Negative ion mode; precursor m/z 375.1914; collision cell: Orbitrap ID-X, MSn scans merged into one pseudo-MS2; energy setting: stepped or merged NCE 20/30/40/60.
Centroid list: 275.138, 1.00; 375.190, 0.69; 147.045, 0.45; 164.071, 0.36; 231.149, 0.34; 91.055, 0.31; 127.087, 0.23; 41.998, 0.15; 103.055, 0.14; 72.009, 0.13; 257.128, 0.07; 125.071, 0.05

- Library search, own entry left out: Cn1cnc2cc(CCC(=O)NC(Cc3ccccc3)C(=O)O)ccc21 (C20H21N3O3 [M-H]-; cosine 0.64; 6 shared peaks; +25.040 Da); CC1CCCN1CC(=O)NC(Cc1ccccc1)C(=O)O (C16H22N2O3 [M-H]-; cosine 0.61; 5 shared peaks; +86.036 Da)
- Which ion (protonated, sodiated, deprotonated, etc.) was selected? [M-H]-
- What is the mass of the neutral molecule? 376.1998
- Formula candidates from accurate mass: C16H32F3O4P (-0.9 ppm), C13H25FN8O4 (+1.1 ppm), C10H30Cl2N10O (+1.5 ppm), C20H28N2O5 (-3.0 ppm); 32 CHNOPSFCl formulas within 5 ppm
- Top-ranked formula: C20H28N2O5
- What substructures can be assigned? carboxylic acid, amide, carbamate, benzene ring, piperidine
- SMILES: CC(C)(C)OC(=O)N1CCC(C(=O)NC(Cc2ccccc2)C(=O)O)CC1
